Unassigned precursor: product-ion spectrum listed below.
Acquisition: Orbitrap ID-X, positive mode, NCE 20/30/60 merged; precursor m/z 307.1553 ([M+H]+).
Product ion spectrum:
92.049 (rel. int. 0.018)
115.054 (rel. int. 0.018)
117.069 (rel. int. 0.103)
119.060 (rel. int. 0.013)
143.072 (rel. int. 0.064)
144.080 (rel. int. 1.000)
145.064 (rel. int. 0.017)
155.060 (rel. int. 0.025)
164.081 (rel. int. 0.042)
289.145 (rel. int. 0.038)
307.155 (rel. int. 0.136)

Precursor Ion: C18H19N4O+
Fragments: 164.081 C8H10N3O+; 144.080 C10H10N+; 143.072 C10H9N+
Formula: C18H18N4O
Smiles: O=C(NCCc1c[nH]c2ccccc12)c1cc(C2CC2)ncn1
